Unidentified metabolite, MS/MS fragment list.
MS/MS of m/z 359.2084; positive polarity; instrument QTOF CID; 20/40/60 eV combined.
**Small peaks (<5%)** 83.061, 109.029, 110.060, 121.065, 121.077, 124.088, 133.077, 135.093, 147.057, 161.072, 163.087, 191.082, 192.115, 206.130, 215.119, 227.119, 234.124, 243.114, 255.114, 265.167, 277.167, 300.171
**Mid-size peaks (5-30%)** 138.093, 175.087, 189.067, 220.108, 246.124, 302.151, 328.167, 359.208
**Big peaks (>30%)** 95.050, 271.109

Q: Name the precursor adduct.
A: [M+H]+
Q: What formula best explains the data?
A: C19H26N4O3
Q: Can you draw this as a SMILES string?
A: CCN(Cc1occc1C)C(=O)C1CCC(=O)N(C)C1c1ccnn1C
